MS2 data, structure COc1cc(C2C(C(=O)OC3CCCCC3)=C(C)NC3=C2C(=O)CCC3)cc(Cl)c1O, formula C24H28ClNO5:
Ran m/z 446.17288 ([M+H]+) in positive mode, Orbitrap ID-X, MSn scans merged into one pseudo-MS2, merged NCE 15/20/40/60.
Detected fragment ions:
s (30-100%): 206.08115 [C11H12NO3+]	288.15939 [C17H22NO3+]
m (5-30%): 160.07566 [C10H10NO+]	188.07060 [C11H10NO2+]
w (0-5%): 106.06509 [C7H8N+]	117.05727 [C8H7N+]	150.05493 [C8H8NO2+]	152.02614	162.09135 [C10H12NO+]	178.04995	308.02555	309.02865
